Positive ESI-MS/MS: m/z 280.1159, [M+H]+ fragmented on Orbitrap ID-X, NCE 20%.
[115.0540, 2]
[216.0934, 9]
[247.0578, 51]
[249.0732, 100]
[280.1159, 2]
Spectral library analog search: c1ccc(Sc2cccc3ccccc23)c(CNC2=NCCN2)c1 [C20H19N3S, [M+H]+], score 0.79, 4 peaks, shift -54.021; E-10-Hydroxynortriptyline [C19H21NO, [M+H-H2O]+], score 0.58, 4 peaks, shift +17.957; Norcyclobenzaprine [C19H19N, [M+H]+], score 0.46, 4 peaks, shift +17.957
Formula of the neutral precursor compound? C18H17NS
Main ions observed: 249.0732 C17H13S+, 247.0578 C17H11S+
Which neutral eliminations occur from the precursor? CH5N (methylamine) to 249.0732
Please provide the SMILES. CNCc1ccccc1Sc1cccc2ccccc12
Name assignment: IFN alpha-IFNAR-IN-1
